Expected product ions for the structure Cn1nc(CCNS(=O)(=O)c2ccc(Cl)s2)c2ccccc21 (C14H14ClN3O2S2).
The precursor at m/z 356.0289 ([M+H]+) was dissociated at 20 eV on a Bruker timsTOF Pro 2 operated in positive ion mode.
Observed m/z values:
Peak|m/z|rel. int. %|label
1|145.0771|10|
2|159.0927|26|C10H11N2+
3|174.1033|3|C10H12N3+
4|238.0655|93|C10H12N3O2S+
5|356.0300|100|C14H15ClN3O2S2+
